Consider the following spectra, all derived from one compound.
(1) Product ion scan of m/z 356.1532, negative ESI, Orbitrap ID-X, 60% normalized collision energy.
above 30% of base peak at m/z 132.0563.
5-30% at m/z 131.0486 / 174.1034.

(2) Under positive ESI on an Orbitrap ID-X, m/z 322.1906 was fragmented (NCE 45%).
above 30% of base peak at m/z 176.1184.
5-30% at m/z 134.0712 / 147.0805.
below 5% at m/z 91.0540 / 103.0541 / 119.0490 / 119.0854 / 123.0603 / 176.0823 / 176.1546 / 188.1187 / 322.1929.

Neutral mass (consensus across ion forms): 321.1838 from 356.1532 as [M+Cl]-, 321.1833 from 322.1906 as [M+H]+
{"formula": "C20H23N3O", "fragments": "from the [M+Cl]- precursor, 174.1034 C10H12N3-; 132.0563 C7H6N3-; 131.0486 C7H5N3-", "smiles": "n1c(NCc2cccc(CC=C)c2O)n(CCC)c2ccccc12"}
